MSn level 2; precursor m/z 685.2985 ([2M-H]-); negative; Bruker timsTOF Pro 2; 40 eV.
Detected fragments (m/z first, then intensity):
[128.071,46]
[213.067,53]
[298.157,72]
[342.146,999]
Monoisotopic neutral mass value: 343.1532
Proposed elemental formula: C18H21N3O4
Exercise: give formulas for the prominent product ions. 342.146 C18H20N3O4-, 298.157 C17H20N3O2-, 213.067 C12H9N2O2-, 128.071 C6H10NO2-
Annotated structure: CN(CC(=O)N1CCCC(C(=O)O)C1)C(=O)c1cccc(CC#N)c1
